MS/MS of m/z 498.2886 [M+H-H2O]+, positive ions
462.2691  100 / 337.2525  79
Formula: C26H45NO7S
Precursor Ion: C26H44NO6S+
Fragments: 462.2691 C26H40NO4S+, 337.2525 C24H33O+
Class: Lipids and lipid-like molecules / Steroids and steroid derivatives
Groups: amide, alcohol, sulfonic acid, steroid-type tetracycle
Smiles: CC(CCC(=O)NCCS(=O)(=O)O)C1CCC2C3C(O)CC4CC(O)CCC4(C)C3CC(O)C12C
Reported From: Homo sapiens
Instrument: Orbitrap ID-X
Collision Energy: 15% (normalized)
